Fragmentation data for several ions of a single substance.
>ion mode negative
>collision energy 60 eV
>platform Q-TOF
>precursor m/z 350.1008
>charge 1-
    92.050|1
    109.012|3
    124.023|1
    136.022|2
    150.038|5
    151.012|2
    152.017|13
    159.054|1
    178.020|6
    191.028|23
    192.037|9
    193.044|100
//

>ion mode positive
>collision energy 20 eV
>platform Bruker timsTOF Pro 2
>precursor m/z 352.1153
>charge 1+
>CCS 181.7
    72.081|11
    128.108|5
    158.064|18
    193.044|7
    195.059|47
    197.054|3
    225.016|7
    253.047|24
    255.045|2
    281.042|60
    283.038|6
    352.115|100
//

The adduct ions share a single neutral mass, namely 351.1081 from 350.1008 as [M-H]-, 351.1080 from 352.1153 as [M+H]+.
1. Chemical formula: C16H21N3O2S2
2. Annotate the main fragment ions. from the [M-H]- precursor, 193.044 C9H9N2OS-, 192.037 C9H8N2OS-, 191.028 C9H7N2OS-, 178.020 C8H6N2OS-
3. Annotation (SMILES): Cc1sc2nc(CSC(C)C(=O)N3CCCC3)[nH]c(=O)c2c1C
4. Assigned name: 5,6-dimethyl-2-({[1-oxo-1-(pyrrolidin-1-yl)propan-2-yl]sulfanyl}methyl)-3H,4H-thieno[2,3-d]pyrimidin-4-one
